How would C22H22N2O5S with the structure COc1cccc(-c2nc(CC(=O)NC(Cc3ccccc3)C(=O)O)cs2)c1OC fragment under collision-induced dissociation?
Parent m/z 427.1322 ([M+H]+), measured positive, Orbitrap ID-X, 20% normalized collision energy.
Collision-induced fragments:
120.081 43 C8H10N+
166.086 27 C9H12NO2+
234.058 527 C12H12NO2S+
262.053 312 C13H12NO3S+
280.064 564
381.127 500 C21H21N2O3S+
427.132 999 C22H23N2O5S+
